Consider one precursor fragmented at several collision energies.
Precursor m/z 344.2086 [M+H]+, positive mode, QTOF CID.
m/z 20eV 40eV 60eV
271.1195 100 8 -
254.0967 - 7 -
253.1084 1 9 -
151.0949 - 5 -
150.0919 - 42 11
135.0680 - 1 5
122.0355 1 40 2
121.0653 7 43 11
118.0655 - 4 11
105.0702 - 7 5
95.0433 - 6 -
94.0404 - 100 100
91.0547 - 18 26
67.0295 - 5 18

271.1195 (C14H15N4O2+) is most intense at low collision energy but is overtaken by 94.0404 (C4H4N3+) at high collision energy.
{"fragments": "271.1195 C14H15N4O2+; 150.0919 C9H12NO+; 122.0355 C5H4N3O+; 121.0653 C8H9O+; 118.0655 C8H8N+; 94.0404 C4H4N3+; 91.0547 C7H7+", "formula": "C18H25N5O2", "smiles": "CCN(CC)C(CNC(=O)c1nccnc1N)c1cccc(OC)c1"}
